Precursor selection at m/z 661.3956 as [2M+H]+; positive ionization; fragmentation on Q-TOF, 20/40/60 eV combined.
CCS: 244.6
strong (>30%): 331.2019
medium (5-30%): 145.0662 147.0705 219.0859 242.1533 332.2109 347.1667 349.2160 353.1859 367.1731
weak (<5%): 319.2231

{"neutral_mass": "330.1943", "formula": "C19H26N2O3", "fragments": "331.2019 C19H27N2O3+, 242.1533 C16H20NO+, 145.0662 C10H9O+", "smiles": "CN(CC(=O)O)C1CCCN(C(=O)c2ccc3c(c2)CCC3)CC1", "name": "2-{[1-(2,3-dihydro-1H-indene-5-carbonyl)azepan-4-yl](methyl)amino}acetic acid"}
